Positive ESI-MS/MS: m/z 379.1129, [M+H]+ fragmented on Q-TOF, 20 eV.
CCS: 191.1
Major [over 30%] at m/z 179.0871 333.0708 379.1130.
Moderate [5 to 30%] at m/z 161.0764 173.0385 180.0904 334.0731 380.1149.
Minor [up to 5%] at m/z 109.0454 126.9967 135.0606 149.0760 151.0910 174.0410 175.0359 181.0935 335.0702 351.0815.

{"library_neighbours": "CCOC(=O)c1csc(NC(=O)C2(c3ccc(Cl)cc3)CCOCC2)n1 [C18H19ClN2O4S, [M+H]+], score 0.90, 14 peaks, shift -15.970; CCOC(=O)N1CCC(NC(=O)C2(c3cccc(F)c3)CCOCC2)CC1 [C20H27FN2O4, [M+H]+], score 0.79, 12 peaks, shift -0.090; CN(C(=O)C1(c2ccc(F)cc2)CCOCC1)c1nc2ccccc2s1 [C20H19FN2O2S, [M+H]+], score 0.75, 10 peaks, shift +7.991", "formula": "C18H19FN2O4S", "fragments": "333.0708 C16H14FN2O3S+; 179.0871 C11H12FO+; 161.0764 C11H10F+", "groups": "ester, amide, benzene ring, thiazole, aryl fluoride", "smiles": "O=C(OCC)c1csc(NC(=O)C2(c3cccc(F)c3)CCOCC2)n1"}
